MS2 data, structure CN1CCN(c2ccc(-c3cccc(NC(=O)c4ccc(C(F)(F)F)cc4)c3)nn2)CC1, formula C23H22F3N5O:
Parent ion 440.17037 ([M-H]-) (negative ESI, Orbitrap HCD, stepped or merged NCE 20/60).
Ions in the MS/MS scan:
41.99801 8 CNO-;
145.02624 100;
189.01585 5;
225.07722 3 C12H9N4O-;
440.17039 55 C23H21F3N5O-
